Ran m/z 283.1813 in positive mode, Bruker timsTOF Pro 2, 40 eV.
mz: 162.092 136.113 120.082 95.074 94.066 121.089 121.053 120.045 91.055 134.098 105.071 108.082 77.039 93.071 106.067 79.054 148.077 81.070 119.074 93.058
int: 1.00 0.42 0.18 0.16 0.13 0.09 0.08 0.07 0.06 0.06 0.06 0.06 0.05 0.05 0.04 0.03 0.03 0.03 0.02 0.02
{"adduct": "[M+H]+", "formula": "C18H22N2O", "smiles": "Cc1ccc(NC(=O)c2cc(C)n(C3CC3)c2C)c(C)c1", "name": "1-cyclopropyl-N-(2,4-dimethylphenyl)-2,5-dimethyl-1H-pyrrole-3-carboxamide"}
